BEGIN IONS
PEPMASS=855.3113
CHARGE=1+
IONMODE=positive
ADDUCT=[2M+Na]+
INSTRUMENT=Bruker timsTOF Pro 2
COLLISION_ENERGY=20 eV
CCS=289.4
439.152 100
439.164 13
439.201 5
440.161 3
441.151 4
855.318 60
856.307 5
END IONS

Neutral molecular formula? C21H25ClN4O3.
